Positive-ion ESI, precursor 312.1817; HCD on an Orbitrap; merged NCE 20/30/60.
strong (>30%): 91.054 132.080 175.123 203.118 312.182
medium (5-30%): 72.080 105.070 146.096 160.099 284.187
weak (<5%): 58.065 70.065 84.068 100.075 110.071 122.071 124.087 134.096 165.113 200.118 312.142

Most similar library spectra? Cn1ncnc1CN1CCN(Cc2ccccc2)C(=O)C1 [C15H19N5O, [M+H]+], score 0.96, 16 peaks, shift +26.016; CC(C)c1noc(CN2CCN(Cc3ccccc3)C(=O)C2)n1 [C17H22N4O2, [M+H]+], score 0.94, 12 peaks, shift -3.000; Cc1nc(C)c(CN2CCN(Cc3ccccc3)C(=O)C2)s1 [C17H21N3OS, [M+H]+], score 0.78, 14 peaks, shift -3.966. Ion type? [M+H]+. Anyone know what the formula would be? C17H21N5O. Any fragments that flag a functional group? 91.054 = benzyl/tropylium. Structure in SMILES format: O=C1CN(Cc2nnc3n2CCC3)CCN1Cc1ccccc1.
